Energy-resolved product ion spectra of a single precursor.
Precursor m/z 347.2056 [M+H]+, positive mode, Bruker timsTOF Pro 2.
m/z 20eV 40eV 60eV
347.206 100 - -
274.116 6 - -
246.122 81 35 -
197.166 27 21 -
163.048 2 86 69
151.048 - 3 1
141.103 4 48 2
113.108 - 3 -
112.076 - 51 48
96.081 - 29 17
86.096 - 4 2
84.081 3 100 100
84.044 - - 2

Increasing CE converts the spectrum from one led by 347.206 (C16H26F3N4O+) to one led by 84.081 (C5H10N+).
Fragments	246.122 C11H15F3N3+; 197.166 C11H21N2O+; 163.048 C6H6F3N2+; 141.103 C7H13N2O+; 112.076 C6H10NO+; 96.081 C6H10N+; 84.081 C5H10N+
Formula	C16H25F3N4O
Smiles	CC(C)(C)NC(=O)C1CCCCN1Cc1nccn1CC(F)(F)F
Name	N-tert-butyl-1-{[1-(2,2,2-trifluoroethyl)-1H-imidazol-2-yl]methyl}piperidine-2-carboxamide
